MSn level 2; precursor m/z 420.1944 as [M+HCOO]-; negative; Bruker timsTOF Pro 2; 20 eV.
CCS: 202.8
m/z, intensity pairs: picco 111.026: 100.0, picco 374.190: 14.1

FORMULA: C20H26FN3O3
GROUPS: amide; benzene ring; pyrazole; aryl fluoride
SMILES: CC(CNC(=O)C1CCOC1c1ccnn1C(C)C)Oc1ccccc1F
